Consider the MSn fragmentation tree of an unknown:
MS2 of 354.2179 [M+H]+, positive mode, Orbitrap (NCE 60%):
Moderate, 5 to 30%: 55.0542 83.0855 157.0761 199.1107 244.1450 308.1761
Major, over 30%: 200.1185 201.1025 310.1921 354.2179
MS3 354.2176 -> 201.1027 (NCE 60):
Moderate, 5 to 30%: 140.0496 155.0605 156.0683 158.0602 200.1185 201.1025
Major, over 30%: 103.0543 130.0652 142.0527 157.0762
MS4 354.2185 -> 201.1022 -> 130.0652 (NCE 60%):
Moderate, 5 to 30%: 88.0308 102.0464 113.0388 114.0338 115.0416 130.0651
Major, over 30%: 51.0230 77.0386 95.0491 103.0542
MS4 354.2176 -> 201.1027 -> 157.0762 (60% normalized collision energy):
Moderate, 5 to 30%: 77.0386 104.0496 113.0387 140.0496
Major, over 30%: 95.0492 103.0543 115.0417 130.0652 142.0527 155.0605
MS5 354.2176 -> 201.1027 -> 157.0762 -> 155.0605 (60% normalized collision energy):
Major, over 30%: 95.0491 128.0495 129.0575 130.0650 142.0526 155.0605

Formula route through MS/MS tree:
C21H28N3O2+ -(C9H15NO)-> C12H13N2O+ -(C2H4O)-> C10H9N2+ -(H2)-> C10H7N2+
1. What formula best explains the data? C21H27N3O2
2. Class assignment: Aminoquinolines and derivatives
3. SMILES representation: Cc1cc(N2CCOCC2)nc2ccc(NC(=O)C3CCCCC3)cc12
